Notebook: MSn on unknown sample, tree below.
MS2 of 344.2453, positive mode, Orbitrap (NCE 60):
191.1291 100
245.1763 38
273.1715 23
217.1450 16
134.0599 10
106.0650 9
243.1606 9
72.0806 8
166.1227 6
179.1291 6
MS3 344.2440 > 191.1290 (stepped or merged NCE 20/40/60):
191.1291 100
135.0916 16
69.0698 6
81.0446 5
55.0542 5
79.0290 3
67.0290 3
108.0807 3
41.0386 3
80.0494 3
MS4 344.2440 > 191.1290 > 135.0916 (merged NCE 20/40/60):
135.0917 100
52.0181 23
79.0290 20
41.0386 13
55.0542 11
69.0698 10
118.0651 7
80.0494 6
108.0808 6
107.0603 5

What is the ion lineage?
C19H30N5O+ -(C9H15NO)-> C10H15N4+ -(C2H4N2)-> C8H11N2+
1. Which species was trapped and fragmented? [M+H]+
2. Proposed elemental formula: C19H29N5O
3. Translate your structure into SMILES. O=C(C1CCN(c2cc(N3CCCCC3)ncn2)CC1)N1CCCC1
